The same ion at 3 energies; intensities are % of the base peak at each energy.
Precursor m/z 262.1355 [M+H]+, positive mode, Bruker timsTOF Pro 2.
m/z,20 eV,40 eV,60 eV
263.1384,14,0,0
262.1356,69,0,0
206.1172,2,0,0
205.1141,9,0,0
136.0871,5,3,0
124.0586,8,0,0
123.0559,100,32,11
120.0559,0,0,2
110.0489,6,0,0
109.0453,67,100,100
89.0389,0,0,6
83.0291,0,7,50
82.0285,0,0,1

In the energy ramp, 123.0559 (C6H7N2O+) starts as the base peak and 109.0453 (C7H6F+) ends as it.
FRAGMENTS	123.0559 C6H7N2O+, 109.0453 C7H6F+
FORMULA	C14H16FN3O
SMILES	c1(C(=O)N(C)Cc2ccccc2F)cnn(C)c1C
